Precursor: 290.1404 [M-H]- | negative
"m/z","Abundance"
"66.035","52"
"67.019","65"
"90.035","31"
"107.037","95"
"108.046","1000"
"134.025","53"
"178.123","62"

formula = C16H21NO4
fragments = 178.123 C11H16NO-, 134.025 C7H4NO2-, 108.046 C6H6NO-, 107.037 C6H5NO-, 90.035 C6H4N-, 67.019 C4H3O-, 66.035 C4H4N-
smiles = c1c(NC(=O)CCC2CCCCC2)ccc(C(=O)O)c1O
instrument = Bruker timsTOF Pro 2
collision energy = 60 eV
ccs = 174.0
